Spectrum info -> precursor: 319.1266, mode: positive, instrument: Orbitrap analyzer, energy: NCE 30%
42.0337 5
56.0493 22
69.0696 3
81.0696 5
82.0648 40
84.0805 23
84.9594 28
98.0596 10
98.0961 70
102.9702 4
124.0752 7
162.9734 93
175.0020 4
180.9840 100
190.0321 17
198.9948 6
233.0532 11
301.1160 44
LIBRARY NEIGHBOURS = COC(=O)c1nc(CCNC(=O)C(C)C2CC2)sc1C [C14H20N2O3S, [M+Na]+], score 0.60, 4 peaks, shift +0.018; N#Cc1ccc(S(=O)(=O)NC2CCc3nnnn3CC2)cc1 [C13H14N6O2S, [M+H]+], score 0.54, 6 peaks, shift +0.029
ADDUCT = [M+H]+
FORMULA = C14H17F3N2O3
FRAGMENTS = 301.1160 C14H16F3N2O2+, 233.0532 C9H8F3N2O2+, 124.0752 C7H10NO+, 98.0961 C6H12N+, 98.0596 C5H8NO+, 84.0805 C5H10N+, 82.0648 C5H8N+, 56.0493 C3H6N+
DIAGNOSTIC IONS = 84.0805 = tetrahydropyridinium (piperidine type)
SMILES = CC1(O)CCN(C(=O)Nc2ccc(OC(F)(F)F)cc2)CC1
